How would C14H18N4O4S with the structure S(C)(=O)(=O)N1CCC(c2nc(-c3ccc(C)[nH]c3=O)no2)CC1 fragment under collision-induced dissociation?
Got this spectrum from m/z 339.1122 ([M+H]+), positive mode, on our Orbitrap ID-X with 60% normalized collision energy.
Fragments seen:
abundant (> 30 %):
84.080 150.066
less abundant (5–30 %):
55.054 56.049 82.065 83.073 108.011 162.058
